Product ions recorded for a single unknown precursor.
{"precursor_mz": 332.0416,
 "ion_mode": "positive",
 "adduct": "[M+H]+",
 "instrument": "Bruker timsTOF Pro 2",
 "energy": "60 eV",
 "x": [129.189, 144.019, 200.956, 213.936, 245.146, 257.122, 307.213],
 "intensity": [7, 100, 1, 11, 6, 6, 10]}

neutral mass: 331.0335
precursor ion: C13H10ClF3N3O2+
formula: C13H9ClF3N3O2
rdbe: 9
groups: amide, benzene ring, pyrimidine, trifluoromethyl, aryl chloride
name: 3-chloro-N-(6-methyl-2-oxo-1,2-dihydropyrimidin-4-yl)-5-(trifluoromethyl)benzamide
smiles: FC(F)(F)c1cc(Cl)cc(C(=O)Nc2cc(C)[nH]c(=O)n2)c1
